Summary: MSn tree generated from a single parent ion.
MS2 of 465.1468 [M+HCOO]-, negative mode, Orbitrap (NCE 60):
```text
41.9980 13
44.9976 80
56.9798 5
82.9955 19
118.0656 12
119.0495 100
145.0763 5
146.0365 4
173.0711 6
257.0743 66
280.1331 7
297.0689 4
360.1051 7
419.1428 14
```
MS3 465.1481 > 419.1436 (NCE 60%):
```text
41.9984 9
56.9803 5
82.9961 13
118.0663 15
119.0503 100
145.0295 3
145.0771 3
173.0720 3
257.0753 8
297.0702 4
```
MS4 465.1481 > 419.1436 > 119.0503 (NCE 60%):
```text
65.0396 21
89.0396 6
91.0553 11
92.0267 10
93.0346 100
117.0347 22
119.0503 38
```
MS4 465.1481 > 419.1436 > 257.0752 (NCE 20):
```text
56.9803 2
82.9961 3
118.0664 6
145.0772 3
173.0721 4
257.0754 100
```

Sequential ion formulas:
C25H25N2O5S- -(CH2O2)-> C24H23N2O3S- -(C16H16N2O2S)-> C8H7O-
C25H25N2O5S- -(CH2O2)-> C24H23N2O3S- -(C10H10O2)-> C14H13N2OS-
Predicted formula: C24H24N2O3S
Canonical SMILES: COc1ccc(CCC(=O)Nc2ccc3c(c2)CN(C(=O)c2cccs2)CC3)cc1
